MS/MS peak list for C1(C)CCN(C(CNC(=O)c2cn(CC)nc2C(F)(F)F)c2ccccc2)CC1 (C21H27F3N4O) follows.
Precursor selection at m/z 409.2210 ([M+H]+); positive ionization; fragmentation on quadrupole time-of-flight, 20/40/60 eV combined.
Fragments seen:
high (over 30%): 163.0121 [C5H2F3N2O+] 191.0433 [C7H6F3N2O+] 310.1176 [C15H15F3N3O+]
mid (5 to 30%): 100.1128 [C6H14N+] 409.2219 [C21H28F3N4O+]
CCS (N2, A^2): 199.2
